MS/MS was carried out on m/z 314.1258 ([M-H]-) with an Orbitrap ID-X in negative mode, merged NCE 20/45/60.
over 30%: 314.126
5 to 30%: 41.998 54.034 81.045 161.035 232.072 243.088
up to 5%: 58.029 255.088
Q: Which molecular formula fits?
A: C15H17N5O3
Q: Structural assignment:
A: Cn1nccc1C(=O)Nc1ccc(C(=O)NCCC(N)=O)cc1
